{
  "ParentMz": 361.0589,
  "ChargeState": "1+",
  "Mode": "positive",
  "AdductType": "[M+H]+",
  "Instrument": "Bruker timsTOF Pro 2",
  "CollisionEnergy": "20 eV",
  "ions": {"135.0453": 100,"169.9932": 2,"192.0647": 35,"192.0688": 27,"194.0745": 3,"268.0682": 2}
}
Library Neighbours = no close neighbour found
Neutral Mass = 360.0504
Candidate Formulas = C13H11F3N4O3S (+3.4 ppm), C16H13F4O3P (-6.2 ppm), C14H12F3N2O4P (+8.2 ppm), C20H15Cl2FO (+9.0 ppm); 158 CHNOPSFCl formulas within 10 ppm
Formula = C13H11F3N4O3S
Precursor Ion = C13H12F3N4O3S+
Name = 2-[(4-methoxyphenyl)formamido]-N-[5-(trifluoromethyl)-1,3,4-thiadiazol-2-yl]acetamide
Smiles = COc1ccc(C(=O)NCC(=O)Nc2nnc(C(F)(F)F)s2)cc1
